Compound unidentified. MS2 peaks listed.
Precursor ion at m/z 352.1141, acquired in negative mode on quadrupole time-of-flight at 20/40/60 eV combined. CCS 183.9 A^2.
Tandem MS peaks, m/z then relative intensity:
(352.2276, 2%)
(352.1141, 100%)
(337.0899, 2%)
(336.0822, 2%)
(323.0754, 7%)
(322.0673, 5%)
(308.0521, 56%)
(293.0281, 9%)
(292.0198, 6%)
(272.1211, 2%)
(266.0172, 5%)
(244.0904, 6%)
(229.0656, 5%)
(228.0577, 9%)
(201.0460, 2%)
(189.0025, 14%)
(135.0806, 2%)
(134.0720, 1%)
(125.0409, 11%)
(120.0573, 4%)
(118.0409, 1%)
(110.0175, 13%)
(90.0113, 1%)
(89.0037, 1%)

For [M-H]- the neutral molecule weighs 352.1141 + 1.0073 = 353.1214.
Even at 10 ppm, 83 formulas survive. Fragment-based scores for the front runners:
C16H17F6NO -0.2 ppm, 88%
C9H20FN9OS2 -0.7 ppm, 83%
C16H20FN3O3S +1.2 ppm, 98%
Consensus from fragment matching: C16H20FN3O3S (+1.2 ppm error, RDBE 8).
Proposed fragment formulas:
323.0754 C14H14FN3O3S-, loss of C2H5
322.0673 C14H13FN3O3S-, loss of C2H6
308.0521 C13H11FN3O3S-, loss of C3H8
293.0281 C12H8FN3O3S-, loss of C4H11
189.0025 C7H6FO3S-, loss of C9H13N3
125.0409 C7H6FO-, loss of C9H13N3O2S
Annotation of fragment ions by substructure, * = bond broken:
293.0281 *N(*)c1ccc(NS(=O)(=O)c2ccc(F)c(OC)c2)cn1
189.0025 *S(=O)(=O)c1ccc(F)c(OC)c1
125.0409 *c1ccc(F)c(OC)c1
Answer: N-[6-(diethylamino)pyridin-3-yl]-4-fluoro-3-methoxybenzene-1-sulfonamide; C16H20FN3O3S; CCN(CC)c1ccc(NS(=O)(=O)c2ccc(F)c(OC)c2)cn1
